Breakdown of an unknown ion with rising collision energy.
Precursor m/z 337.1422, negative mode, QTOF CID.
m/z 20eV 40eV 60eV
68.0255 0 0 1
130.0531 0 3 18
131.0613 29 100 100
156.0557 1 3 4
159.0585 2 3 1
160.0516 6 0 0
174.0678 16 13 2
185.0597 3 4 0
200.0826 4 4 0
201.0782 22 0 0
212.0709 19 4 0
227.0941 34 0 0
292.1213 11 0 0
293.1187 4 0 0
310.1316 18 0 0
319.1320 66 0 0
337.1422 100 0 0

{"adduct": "[M-H]-", "fragments": "319.1320 C17H15N6O-; 310.1316 C16H16N5O2-; 292.1213 C16H14N5O-; 227.0941 C12H11N4O-; 201.0782 C10H9N4O-; 174.0678 C9H8N3O-", "formula": "C17H18N6O2", "smiles": "Cc1ccc(-n2cnnc2)c(C(=O)NC2CC(O)C2n2cccn2)c1"}
